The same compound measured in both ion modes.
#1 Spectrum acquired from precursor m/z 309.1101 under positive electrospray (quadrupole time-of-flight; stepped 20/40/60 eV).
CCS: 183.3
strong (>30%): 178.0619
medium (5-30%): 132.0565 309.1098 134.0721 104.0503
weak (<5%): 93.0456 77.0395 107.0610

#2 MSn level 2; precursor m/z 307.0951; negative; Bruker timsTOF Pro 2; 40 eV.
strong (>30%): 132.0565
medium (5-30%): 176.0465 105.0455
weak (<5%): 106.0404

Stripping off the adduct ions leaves 308.1028 from 309.1101 as [M+H]+; 308.1024 from 307.0951 as [M-H]-.
- Which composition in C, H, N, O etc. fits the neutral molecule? C15H12N6O2
- Write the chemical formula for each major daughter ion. from the [M+H]+ precursor, 178.0619 C8H8N3O2+, 134.0721 C7H8N3+, 132.0565 C7H6N3+
- Resolved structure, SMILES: c1nc2cc(C(=O)OCc3ccc4[nH]nnc4c3)cnc2n1C
